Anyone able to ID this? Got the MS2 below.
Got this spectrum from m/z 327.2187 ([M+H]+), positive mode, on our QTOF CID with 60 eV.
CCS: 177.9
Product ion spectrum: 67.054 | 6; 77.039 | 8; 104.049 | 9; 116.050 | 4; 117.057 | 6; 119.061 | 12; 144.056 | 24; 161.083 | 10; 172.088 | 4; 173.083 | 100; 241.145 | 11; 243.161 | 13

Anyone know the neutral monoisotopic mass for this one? 326.2107. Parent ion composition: C19H27N4O+. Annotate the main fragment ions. 243.161 C14H19N4+, 241.145 C14H17N4+, 173.083 C9H9N4+, 161.083 C8H9N4+, 144.056 C8H6N3+. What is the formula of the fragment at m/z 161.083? C8H9N4+. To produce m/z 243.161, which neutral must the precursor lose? C5H8O. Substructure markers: 77.039 = phenyl. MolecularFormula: C19H26N4O. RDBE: 9. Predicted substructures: aniline nitrogen, benzene ring, pyrrolidine. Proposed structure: CC1CN(c2nnc(-c3ccccc3)n2CC2CCCO2)CC1C.
